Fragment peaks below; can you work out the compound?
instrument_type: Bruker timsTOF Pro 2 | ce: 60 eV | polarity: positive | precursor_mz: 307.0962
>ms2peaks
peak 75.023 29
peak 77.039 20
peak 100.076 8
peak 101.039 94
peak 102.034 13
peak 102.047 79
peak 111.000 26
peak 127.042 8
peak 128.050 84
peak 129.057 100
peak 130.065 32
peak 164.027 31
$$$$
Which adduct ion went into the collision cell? [M+H]+. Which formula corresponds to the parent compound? C14H15ClN4O2. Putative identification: 1-{[1-(4-chlorophenyl)-1H-1,2,3-triazol-4-yl]methyl}pyrrolidine-2-carboxylic acid. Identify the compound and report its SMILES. O=C(O)C1CCCN1Cc1cn(-c2ccc(Cl)cc2)nn1.
